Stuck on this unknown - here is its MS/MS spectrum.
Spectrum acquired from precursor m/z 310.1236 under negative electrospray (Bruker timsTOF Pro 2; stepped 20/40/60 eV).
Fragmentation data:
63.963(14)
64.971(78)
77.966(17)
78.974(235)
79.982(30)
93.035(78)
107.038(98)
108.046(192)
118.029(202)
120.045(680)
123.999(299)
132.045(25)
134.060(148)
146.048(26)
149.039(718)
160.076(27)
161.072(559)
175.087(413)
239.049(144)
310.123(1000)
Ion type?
[M-H]-
Precursor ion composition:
C14H20N3O3S-
Propose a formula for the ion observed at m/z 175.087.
C10H11N2O-
Seeing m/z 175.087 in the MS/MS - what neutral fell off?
C4H9NO2S
Chemical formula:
C14H21N3O3S
Number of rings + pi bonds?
6
Please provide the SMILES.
O=S(=O)(N1CCCC1)N1CCN(c2ccccc2O)CC1
Name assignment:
2-[4-(pyrrolidine-1-sulfonyl)piperazin-1-yl]phenol
